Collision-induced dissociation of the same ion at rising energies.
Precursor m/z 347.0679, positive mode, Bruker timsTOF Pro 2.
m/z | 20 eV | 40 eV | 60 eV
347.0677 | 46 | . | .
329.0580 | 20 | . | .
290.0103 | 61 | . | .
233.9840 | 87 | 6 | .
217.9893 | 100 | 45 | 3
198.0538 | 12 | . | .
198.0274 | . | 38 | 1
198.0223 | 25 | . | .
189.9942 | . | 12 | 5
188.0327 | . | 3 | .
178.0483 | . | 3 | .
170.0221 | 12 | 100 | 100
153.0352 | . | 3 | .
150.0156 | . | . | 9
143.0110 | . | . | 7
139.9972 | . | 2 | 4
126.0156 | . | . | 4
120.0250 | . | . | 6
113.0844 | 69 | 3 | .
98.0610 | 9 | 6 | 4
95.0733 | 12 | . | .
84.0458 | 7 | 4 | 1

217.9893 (C8H3F3NOS+) rules the low-energy spectrum, and 170.0221 (C8H3F3N+) rules the high-energy one.
Question: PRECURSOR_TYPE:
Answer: [M+H]+
Question: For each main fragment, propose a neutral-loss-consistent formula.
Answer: 329.0580 C14H12F3N2O2S+, 290.0103 C11H7F3NO3S+, 233.9840 C8H3F3NO2S+, 217.9893 C8H3F3NOS+, 170.0221 C8H3F3N+, 113.0844 C6H11NO+, 95.0733 C6H9N+
Question: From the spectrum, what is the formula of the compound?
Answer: C14H13F3N2O3S
Question: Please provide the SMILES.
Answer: CC(C(=O)NC1CC1)S(=O)(=O)c1ccc(C#N)c(C(F)(F)F)c1
